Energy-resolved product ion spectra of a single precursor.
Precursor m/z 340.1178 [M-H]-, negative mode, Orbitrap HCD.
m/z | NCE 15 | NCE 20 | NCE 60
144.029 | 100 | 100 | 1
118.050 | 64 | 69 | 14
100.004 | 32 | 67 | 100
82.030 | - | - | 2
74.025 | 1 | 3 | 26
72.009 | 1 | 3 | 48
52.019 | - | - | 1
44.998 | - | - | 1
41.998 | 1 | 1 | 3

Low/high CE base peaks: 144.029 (C5H6NO4-) / 100.004 (C3H2NO3-).
{"fragments": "144.029 C5H6NO4-, 118.050 C4H8NO3-, 100.004 C3H2NO3-, 74.025 C2H4NO2-, 72.009 C2H2NO2-", "formula": "C19H19NO5", "smiles": "CC(O)C(NC(=O)OCC1c2ccccc2-c2ccccc21)C(=O)O", "name": "Fmoc-D-allo-Thr-OH"}
